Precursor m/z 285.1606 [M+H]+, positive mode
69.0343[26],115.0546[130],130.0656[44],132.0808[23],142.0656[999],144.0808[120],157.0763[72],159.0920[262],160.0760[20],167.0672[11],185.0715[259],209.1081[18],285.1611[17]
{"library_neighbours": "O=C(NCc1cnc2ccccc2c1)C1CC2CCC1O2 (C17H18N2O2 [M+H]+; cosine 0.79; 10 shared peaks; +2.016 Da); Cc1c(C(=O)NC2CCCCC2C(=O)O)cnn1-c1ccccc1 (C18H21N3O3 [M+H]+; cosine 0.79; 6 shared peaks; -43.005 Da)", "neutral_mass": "284.1525", "formula": "C17H20N2O2", "precursor_ion": "C17H21N2O2+", "groups": "amide; benzene ring; pyridine", "smiles": "CCC1OCCC1C(=O)NCc1cnc2ccccc2c1", "instrument": "Bruker timsTOF Pro 2", "collision_energy": "40 eV"}
